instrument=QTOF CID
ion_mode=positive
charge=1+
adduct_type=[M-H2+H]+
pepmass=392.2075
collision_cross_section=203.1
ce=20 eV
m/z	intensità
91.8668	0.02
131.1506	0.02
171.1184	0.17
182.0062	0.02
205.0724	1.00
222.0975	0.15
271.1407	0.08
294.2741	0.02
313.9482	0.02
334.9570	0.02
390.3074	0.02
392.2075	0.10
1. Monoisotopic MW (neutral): 393.2165
2. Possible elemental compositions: C19H31ClF3N3 (0.0 ppm), C22H27N5O2 (-1.5 ppm), C17H30F3N5S (-3.9 ppm), C16H29F2N5O4 (-7.3 ppm); 44 CHNOPSFCl formulas within 10 ppm
3. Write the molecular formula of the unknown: C22H27N5O2
4. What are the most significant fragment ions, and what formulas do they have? 222.0975 C9H12N5O2+, 205.0724 C9H9N4O2+, 171.1184 C13H15+
5. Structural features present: amide; benzene ring; pyrazole; pyrimidine
6. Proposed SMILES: CC(C)c1ccc2c(c1)C(NC(=O)CCc1nc3c(cnn3C)c(=O)[nH]1)CCC2
